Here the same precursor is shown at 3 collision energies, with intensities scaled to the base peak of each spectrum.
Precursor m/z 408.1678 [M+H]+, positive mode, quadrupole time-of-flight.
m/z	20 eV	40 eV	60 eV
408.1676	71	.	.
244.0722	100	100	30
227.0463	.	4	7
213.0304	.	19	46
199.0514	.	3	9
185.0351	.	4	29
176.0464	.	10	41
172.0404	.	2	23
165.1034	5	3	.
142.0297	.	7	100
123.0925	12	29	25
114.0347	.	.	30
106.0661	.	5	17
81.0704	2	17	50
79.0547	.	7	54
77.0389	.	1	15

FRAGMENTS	244.0722 C12H10N3O3+; 213.0304 C11H5N2O3+; 185.0351 C10H5N2O2+; 176.0464 C8H6N3O2+; 123.0925 C7H11N2+; 106.0661 C7H8N+; 81.0704 C6H9+; 79.0547 C6H7+
FORMULA	C21H21N5O4
SMILES	Cc1nc(C2(NC(=O)c3cc(-c4ccco4)nc4onc(C)c34)CCCCC2)no1
